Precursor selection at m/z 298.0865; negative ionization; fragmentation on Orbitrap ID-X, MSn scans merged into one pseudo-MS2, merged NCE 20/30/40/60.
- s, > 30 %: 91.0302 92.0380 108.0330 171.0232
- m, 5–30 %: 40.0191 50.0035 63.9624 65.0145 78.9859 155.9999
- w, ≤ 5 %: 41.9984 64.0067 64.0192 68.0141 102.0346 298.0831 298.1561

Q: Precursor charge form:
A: [M-H]-
Q: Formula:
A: C12H17N3O4S
Q: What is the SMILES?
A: CS(=O)(=O)c1ccc(NC(=O)NC2CCOCC2)cn1
